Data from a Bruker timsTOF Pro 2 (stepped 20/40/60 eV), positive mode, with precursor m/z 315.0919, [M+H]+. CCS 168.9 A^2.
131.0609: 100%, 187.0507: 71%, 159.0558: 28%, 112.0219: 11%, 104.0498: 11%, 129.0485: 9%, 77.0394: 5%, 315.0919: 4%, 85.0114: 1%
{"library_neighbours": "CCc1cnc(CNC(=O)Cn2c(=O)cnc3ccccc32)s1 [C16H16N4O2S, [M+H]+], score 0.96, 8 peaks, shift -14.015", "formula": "C15H14N4O2S", "name": "N-[(5-methyl-1,3-thiazol-2-yl)methyl]-2-(2-oxo-1,2-dihydroquinoxalin-1-yl)acetamide", "smiles": "Cc1cnc(CNC(=O)Cn2c(=O)cnc3ccccc32)s1"}
